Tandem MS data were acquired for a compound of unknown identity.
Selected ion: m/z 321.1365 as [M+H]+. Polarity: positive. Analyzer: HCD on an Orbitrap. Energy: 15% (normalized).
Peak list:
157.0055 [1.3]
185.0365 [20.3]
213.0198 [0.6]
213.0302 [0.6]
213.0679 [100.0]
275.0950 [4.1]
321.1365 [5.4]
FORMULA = C17H21ClN2O2
SMILES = CCOc1cc(CNCc2ccccn2)cc(Cl)c1OCC
